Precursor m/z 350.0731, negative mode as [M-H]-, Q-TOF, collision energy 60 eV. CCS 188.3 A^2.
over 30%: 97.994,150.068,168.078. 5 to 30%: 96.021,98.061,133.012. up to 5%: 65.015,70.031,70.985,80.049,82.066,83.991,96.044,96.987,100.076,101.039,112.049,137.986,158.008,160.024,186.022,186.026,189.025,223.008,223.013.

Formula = C16H18ClN3O2S
Groups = alcohol, urea, benzene ring, piperidine, thiazole, aryl chloride
Smiles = O=C(Nc1ncc(Cc2ccccc2Cl)s1)N1CCCC(O)C1
